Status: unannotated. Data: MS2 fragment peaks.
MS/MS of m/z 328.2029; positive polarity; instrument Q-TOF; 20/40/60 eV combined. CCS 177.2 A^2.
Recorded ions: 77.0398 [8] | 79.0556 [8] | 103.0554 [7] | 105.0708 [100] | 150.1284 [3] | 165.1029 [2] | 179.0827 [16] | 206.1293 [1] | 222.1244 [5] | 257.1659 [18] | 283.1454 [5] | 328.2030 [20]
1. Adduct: [M+H]+
2. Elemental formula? C19H25N3O2
3. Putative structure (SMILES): CCN(Cc1cccc(C)c1)C(=O)c1c(C)nc(C(C)C)[nH]c1=O
